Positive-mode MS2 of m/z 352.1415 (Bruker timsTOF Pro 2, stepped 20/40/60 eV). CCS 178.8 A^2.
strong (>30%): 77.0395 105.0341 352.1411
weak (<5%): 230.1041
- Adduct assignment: [M+H]+
- Neutral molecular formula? C18H17N5O3
- What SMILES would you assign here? O=C(c1ccccc1)N1CCC(Cn2c(-c3cnccn3)noc2=O)C1
